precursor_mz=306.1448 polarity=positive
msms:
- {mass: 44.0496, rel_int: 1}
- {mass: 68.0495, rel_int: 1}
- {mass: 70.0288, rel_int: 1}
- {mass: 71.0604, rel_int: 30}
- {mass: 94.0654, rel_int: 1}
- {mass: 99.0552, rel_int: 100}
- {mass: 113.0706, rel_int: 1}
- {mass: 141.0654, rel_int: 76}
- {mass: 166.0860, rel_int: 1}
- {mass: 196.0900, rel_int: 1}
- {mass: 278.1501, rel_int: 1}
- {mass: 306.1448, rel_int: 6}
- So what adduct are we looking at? [M+H]+
- Elemental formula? C15H19N3O4
- What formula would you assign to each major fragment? 141.0654 C6H9N2O2+; 99.0552 C4H7N2O+; 71.0604 C3H7N2+
- SMILES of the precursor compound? c1(NC(=O)CC2NCCNC2=O)ccccc1C(=O)OCC
- Instrument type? Orbitrap ID-X
- Energy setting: NCE 15/20/60 merged
